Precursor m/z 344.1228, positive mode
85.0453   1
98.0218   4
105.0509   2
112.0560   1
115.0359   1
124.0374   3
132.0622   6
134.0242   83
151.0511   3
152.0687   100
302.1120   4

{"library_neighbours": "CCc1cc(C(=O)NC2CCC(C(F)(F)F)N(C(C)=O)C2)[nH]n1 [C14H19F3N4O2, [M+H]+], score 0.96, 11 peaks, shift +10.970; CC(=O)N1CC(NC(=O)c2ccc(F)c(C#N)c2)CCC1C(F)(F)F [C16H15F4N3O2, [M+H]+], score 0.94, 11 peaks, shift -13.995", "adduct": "[M+H]+", "formula": "C15H16F3N3O3", "neutral_losses": "C2H2O (ketene) to 302.1120", "smiles": "CC(=O)N1CC(NC(=O)c2cc(C#N)oc2C)CCC1C(F)(F)F", "name": "N-[1-acetyl-6-(trifluoromethyl)piperidin-3-yl]-5-cyano-2-methylfuran-3-carboxamide", "instrument": "Bruker timsTOF Pro 2", "collision_energy": "40 eV"}
